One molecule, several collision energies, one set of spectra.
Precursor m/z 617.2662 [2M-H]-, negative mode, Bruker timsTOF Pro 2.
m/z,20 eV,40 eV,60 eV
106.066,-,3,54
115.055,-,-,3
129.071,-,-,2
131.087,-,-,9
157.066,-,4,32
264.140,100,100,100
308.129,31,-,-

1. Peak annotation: 308.129 C19H18NO3-, 264.140 C18H18NO-, 157.066 C11H9O-, 106.066 C7H8N-
2. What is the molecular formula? C19H19NO3
3. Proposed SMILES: Cc1ccccc1C1CC1C(=O)Nc1cccc(CC(=O)O)c1
